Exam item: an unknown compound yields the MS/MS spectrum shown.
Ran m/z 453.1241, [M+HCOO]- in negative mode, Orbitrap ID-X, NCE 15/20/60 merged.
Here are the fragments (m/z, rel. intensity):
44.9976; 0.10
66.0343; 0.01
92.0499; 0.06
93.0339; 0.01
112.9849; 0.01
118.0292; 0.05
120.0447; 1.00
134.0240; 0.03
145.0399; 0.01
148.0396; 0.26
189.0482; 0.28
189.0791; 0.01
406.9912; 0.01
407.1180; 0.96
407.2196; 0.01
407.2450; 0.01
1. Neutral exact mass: 408.1256
2. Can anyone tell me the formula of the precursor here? C22H21N4O5S-
3. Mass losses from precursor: CH2O2 (formic acid from the adduct) to 407.1180
4. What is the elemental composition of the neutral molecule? C21H20N4O3S
5. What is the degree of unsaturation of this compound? 14
6. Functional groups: amide; benzene ring; thiophene; pyrazole
7. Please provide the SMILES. O=C(Cn1c(=O)oc2ccccc21)NCCn1nc(-c2cccs2)cc1C1CC1
